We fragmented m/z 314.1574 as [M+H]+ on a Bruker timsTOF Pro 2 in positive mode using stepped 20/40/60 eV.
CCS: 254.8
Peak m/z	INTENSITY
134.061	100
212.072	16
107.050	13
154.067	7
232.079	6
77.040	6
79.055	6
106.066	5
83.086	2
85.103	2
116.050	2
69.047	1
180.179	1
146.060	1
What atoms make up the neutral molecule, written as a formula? C16H21F2NO3. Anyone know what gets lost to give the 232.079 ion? C6H10. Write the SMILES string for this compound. Cc1cccc(OC(F)F)c1NC(=O)COC1CCCCC1.
